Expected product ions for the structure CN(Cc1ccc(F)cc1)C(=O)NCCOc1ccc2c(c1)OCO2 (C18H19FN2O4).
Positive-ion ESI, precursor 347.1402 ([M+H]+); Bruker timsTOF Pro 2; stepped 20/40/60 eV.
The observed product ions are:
Abundant [over 30%]: 109.0452 / 209.1094 | Less abundant [5 to 30%]: 83.0292 | Low abundance [up to 5%]: 99.0555
Ion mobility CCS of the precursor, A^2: 182.7
